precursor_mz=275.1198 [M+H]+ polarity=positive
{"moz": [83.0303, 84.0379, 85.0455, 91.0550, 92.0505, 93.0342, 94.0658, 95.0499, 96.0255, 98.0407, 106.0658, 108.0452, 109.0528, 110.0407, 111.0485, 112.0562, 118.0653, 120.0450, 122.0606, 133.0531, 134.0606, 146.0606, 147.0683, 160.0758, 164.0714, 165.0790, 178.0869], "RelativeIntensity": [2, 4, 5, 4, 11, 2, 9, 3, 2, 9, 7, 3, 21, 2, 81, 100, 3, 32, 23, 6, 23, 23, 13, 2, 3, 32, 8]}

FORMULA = C15H15FN2O2
FRAGMENTS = 165.0790 C9H11NO2+; 112.0562 C6H7FN+; 111.0485 C6H6FN+
SMILES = OCC1CN(Cc2cncc(F)c2)c2ccccc2O1
NAME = {4-[(5-fluoropyridin-3-yl)methyl]-3,4-dihydro-2H-1,4-benzoxazin-2-yl}methanol
INSTRUMENT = Bruker timsTOF Pro 2
COLLISION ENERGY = 40 eV
CCS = 164.2
